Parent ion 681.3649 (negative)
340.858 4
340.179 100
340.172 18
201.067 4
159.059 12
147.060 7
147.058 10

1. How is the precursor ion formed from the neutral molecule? [2M-H]-
2. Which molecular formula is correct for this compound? C18H23N5O2
3. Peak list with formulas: 340.179 C18H22N5O2-, 201.067 C11H9N2O2-, 147.058 C8H7N2O-
4. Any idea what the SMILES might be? Cc1[nH]c(=O)c(C#N)c(C)c1CCC(=O)NCCCn1ccnc1C
5. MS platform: Bruker timsTOF Pro 2
6. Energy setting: 60 eV
7. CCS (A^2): 248.5
